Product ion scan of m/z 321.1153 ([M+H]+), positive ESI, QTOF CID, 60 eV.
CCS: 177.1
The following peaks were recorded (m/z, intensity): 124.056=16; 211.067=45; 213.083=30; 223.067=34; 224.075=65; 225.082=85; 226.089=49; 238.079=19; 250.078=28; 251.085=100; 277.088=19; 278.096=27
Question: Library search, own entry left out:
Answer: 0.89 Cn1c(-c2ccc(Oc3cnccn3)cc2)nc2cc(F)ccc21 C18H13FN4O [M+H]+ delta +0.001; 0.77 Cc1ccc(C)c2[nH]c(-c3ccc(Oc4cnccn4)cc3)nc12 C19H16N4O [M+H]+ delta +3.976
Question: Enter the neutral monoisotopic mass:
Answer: 320.1073
Question: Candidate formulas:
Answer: C18H13FN4O (+2.1 ppm), C10H14F6N4O (+2.6 ppm), C18H21FS2 (+3.6 ppm), C13H13F5N4 (+6.2 ppm); 61 CHNOPSFCl formulas within 10 ppm
Question: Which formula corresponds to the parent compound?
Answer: C18H13FN4O
Question: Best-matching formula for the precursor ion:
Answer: C18H14FN4O+
Question: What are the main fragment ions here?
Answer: 226.089 C14H11FN2+, 225.082 C14H10FN2+, 224.075 C14H9FN2+, 223.067 C14H8FN2+, 211.067 C13H8FN2+
Question: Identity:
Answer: 4-fluoro-1-methyl-2-[4-(pyrazin-2-yloxy)phenyl]-1H-1,3-benzodiazole
Question: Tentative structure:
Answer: Cn1c(-c2ccc(Oc3cnccn3)cc2)nc2c(F)cccc21
